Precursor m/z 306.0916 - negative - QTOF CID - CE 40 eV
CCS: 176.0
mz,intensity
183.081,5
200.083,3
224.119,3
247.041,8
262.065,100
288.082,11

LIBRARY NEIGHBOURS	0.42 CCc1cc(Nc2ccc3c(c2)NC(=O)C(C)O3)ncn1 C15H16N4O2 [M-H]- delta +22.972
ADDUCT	[M-H]-
CANDIDATE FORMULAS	C14H17N3O3S (-0.6 ppm), C17H13F4N (+1.5 ppm), C8H19F2N3O5S (-8.0 ppm); 46 CHNOPSFCl formulas within 10 ppm
FORMULA	C14H17N3O3S
FRAGMENTS	288.082 C14H14N3O2S-; 262.065 C12H12N3O2S-
GROUPS	sulfone, alcohol, benzene ring
SMILES	CC(O)CS(=O)(=O)c1nc(-c2ccc3c(c2)CCC3)n[nH]1
